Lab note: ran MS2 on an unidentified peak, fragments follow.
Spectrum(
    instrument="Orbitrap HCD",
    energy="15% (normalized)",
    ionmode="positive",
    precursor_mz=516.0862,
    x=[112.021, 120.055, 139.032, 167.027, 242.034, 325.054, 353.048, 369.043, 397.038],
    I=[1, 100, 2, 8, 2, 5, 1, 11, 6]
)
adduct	[M]+
precursor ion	C19H18N9O5S2+
fragments	397.038 C13H13N6O5S2+; 369.043 C12H13N6O4S2+; 325.054 C11H13N6O2S2+; 167.027 C7H7N2OS+; 120.055 C6H6N3+
formula	C19H18N9O5S2+
class	Beta lactams
groups	carboxylic acid; amide; lactam; aniline nitrogen; thioether; imidazole
name	Cefozopran
smiles	CON=C(C(=O)NC1C(=O)N2C(C(=O)O)=C(C[n+]3ccn4ncccc43)CSC12)c1nsc(N)n1
